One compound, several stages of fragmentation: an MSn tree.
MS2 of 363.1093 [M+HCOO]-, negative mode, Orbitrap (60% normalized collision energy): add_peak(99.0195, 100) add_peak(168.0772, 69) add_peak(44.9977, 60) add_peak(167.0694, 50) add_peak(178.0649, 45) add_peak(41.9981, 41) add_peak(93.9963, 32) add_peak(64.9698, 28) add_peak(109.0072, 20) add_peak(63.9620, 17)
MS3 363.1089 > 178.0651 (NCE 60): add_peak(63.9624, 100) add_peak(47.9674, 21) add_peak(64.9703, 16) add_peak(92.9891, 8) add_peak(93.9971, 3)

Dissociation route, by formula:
C11H19N6O6S- -(C6H7N3O4)-> C5H12N3O2S-
Q: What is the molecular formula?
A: C10H18N6O4S
Q: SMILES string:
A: n1cn(C)c(=O)n1CC(=O)N1CCN(S(=O)(=O)NC)CC1
